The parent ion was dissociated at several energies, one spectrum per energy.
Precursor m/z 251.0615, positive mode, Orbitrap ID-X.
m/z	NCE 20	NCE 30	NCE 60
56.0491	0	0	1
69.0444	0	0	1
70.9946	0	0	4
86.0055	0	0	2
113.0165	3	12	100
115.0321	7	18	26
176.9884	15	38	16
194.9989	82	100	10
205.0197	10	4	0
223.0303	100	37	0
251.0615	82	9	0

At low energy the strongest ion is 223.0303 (C6H12N2O3PS+), but at high energy 113.0165 (C4H5N2S+) outgrows it.
Question: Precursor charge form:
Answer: [M+H]+
Question: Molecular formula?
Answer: C8H15N2O3PS
Question: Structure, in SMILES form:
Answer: CCOP(=O)(Cc1csc(N)n1)OCC
